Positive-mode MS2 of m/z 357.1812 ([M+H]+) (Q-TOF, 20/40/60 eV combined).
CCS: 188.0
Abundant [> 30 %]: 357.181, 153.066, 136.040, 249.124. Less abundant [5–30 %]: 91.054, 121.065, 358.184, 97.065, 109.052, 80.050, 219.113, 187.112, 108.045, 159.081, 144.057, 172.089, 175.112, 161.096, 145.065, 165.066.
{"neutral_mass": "356.1736", "formula": "C20H24N2O4", "smiles": "C(=O)(NCC1(c2ccccc2OC)CCOCC1)c1ccn(C)c(=O)c1"}
